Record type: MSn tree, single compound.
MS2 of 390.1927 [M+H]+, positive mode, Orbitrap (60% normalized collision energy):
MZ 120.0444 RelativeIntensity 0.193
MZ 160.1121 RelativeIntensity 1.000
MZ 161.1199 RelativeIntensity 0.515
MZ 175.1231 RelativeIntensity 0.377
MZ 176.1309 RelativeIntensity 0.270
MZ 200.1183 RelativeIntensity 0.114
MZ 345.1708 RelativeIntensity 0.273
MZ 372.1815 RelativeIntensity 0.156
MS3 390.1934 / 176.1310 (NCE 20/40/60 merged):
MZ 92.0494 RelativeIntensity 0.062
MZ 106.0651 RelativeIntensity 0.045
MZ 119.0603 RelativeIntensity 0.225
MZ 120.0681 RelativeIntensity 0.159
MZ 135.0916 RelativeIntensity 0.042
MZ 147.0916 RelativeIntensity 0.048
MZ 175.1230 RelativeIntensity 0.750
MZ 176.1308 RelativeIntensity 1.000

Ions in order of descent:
C22H24N5O2+, minus C11H8N3O2 gives C11H16N2+
Question: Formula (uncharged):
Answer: C22H23N5O2
Question: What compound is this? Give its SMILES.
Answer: O=C(O)c1ccccc1Nc1ccnc(Nc2ccc(N3CCCCC3)cc2)n1
